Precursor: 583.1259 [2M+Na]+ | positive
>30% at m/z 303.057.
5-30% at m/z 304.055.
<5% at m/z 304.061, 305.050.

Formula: C13H13FN2O2S
Instrument: Bruker timsTOF Pro 2
Collision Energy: 20 eV
Ccs: 233.1
